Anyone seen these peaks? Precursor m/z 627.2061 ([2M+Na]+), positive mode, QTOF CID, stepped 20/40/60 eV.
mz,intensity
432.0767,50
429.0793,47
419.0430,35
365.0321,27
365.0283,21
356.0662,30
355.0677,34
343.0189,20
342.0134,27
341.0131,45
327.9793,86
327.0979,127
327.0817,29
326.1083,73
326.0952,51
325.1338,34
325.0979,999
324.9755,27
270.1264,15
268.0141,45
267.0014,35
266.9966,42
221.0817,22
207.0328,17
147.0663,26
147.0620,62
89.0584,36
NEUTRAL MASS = 302.1089
FORMULA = C16H18N2O2S
GROUPS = amide, benzene ring, pyridine
SMILES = CC1CN(C(=O)c2nccc3ccccc23)CC(C)S1=O
